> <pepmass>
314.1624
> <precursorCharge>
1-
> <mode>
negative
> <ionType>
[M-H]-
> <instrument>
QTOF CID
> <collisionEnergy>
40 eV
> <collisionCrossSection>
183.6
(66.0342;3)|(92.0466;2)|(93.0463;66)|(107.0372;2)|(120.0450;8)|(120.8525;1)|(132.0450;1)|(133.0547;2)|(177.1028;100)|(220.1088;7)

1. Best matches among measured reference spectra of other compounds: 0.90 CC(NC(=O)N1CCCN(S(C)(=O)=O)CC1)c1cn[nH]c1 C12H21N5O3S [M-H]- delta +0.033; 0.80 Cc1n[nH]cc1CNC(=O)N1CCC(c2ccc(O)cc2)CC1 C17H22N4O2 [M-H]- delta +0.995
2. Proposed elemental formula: C16H21N5O2
3. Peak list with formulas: 220.1088 C11H14N3O2-, 177.1028 C10H13N2O-, 120.0450 C7H6NO-, 93.0463 C5H5N2-
4. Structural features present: phenol; aniline nitrogen; urea; benzene ring; piperazine; pyrazole
5. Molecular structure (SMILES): CC(NC(=O)N1CCN(c2cccc(O)c2)CC1)c1cn[nH]c1
